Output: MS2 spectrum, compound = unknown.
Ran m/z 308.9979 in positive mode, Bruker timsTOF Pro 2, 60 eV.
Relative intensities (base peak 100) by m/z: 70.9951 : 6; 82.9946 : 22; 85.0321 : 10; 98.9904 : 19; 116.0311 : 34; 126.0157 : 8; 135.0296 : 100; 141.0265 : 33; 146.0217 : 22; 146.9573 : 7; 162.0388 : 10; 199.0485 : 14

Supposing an [M+H]+ ion, M works out to 308.9979 - 1.0073 = 307.9906 Da.
Of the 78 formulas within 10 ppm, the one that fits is C10H7F3N2O2S2 (+1.7 ppm, RDBE 7).
Which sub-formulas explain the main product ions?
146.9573 C4H3O2S2+, loss of C6H5F3N2
146.0217 C6H3F3N+, loss of C4H5NO2S2
82.9946 C4H3S+, loss of C6H5F3N2O2S
Rough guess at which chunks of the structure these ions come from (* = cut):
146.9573 *S(=O)(=O)c1cccs1
146.0217 *c1cc(C(F)(F)F)ccn1
82.9946 *c1cccs1
Correct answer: O=S(=O)(Nc1cc(C(F)(F)F)ccn1)c1cccs1 with formula C10H7F3N2O2S2
